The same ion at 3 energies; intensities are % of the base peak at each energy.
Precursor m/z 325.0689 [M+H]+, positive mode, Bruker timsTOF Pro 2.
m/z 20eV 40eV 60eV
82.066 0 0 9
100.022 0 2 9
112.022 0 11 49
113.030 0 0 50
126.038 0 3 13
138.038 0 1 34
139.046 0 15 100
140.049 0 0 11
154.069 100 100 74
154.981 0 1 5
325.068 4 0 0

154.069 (C8H12NS+) rules the low-energy spectrum, and 139.046 (C7H9NS+) rules the high-energy one.
Give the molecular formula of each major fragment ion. 154.069 C8H12NS+, 139.046 C7H9NS+, 138.038 C7H8NS+, 126.038 C6H8NS+, 112.022 C5H6NS+
What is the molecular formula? C14H16N2O3S2
2D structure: CCC(C)(NC(=O)c1ccc(C(=O)O)s1)c1nc(C)cs1
Name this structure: 5-{[2-(4-methyl-1,3-thiazol-2-yl)butan-2-yl]carbamoyl}thiophene-2-carboxylic acid
